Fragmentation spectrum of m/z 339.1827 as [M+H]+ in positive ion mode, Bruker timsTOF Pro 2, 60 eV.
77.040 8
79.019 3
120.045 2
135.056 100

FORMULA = C19H22N4O2
FRAGMENTS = 135.056 C7H7N2O+; 77.040 C6H5+
GROUPS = amide; benzene ring; pyrazole
SMILES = C1CCC(NC(=O)c2ccc(NC(=O)c3cc4n(n3)CCC4)cc2)C1
